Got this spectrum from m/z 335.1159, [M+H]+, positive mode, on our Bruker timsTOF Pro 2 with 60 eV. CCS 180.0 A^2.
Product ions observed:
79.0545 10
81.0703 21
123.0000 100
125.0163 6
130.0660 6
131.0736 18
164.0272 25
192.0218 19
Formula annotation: C17H19ClN2O3
Please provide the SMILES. c1(Cl)c(C(=O)NC2CCC(C(=O)O)CC2)n(C)c2ccccc12
